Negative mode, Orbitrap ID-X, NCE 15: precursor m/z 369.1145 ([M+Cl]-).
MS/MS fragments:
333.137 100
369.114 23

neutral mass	334.1448
formula	C18H23ClN2O2
fragments	333.137 C18H22ClN2O2-
neutral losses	ClH (hydrogen chloride) to 333.137
smiles	CCC(CC)C1CC(NC(=O)c2ccc(C#N)c(Cl)c2)CCO1
